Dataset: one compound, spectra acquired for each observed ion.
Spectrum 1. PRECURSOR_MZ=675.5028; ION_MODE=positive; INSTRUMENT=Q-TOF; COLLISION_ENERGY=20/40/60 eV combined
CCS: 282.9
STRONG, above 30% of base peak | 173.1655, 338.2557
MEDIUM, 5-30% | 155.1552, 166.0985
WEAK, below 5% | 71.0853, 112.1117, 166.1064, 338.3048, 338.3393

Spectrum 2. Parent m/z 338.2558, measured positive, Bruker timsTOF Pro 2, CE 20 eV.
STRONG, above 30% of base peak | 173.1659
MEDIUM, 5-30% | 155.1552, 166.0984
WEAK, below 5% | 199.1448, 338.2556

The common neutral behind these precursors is 337.2478 from 675.5028 as [2M+H]+, 337.2485 from 338.2558 as [M+H]+.
{"formula": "C17H31N5O2", "fragments": "from the [M+H]+ precursor, 173.1659 C9H21N2O+; 166.0984 C8H12N3O+; 155.1552 C9H19N2+", "smiles": "CCn1nc(C)c(NC(=O)N2CCN(CC(C)(C)O)CC2C)c1C", "name": "N-(1-ethyl-3,5-dimethyl-1H-pyrazol-4-yl)-4-(2-hydroxy-2-methylpropyl)-2-methylpiperazine-1-carboxamide"}
